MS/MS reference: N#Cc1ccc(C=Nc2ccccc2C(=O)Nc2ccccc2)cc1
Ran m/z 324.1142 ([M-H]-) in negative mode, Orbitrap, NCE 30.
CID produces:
major: 232.064 [C15H8N2O-] | moderate: 102.034 [C7H4N-]	221.072 [C14H9N2O-]
